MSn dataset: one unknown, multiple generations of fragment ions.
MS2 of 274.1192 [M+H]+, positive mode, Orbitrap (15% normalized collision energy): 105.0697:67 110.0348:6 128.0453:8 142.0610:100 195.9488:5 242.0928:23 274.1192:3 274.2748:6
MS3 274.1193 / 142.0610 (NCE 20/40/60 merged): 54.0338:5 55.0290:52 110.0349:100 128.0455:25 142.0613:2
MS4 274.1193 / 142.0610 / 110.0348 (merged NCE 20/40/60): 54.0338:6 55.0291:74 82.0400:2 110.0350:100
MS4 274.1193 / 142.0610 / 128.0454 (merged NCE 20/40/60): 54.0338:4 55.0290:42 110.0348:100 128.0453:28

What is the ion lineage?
C14H16N3O3+, minus C9H8O gives C5H8N3O2+, minus CH4O gives C4H4N3O+
C14H16N3O3+, minus C9H8O gives C5H8N3O2+, minus CH2 gives C4H6N3O2+
Q: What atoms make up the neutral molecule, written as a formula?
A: C14H15N3O3
Q: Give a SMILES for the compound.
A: COC(=O)c1[nH]ncc1NC(=O)C(C)c1ccccc1
